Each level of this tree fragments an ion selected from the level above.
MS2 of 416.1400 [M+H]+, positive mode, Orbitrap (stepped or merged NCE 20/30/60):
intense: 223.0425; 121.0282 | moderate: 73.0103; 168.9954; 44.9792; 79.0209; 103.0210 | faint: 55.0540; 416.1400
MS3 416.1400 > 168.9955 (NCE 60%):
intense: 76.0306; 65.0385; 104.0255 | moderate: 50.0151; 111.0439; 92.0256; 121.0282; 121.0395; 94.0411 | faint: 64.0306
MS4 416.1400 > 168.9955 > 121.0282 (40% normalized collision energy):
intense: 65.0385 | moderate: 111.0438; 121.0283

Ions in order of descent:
C19H22N5O4S+ -(C12H17N5O)-> C7H5O3S+ -(OS)-> C7H5O2+
FORMULA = C19H21N5O4S
SMILES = N#Cc1c(N2CCOCC2)n[nH]c1NC(=O)c1ccc(S(=O)(=O)CC2CC2)cc1
